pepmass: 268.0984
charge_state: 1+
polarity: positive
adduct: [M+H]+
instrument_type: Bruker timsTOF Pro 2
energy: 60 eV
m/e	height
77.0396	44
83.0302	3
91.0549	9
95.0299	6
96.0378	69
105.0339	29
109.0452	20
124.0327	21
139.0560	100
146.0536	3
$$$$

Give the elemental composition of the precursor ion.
C13H15FNO4+
m/z 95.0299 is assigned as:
C6H4F+
What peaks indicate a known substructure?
109.0452 = fluorobenzyl
From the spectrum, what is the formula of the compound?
C13H14FNO4
Total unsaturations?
7
Can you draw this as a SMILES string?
COc1ccc(CC(=O)NC2(C(=O)O)CC2)cc1F
